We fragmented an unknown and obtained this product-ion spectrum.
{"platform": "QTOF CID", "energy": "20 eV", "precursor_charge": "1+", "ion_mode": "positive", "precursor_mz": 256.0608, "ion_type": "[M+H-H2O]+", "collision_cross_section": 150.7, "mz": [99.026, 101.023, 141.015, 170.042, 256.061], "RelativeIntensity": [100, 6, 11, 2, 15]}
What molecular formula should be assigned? C12H13F2NO2S
Which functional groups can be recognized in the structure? amide; alcohol; thioether; benzene ring; aryl fluoride
Give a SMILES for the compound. O=C(NCC1(O)CCSC1)c1cccc(F)c1F
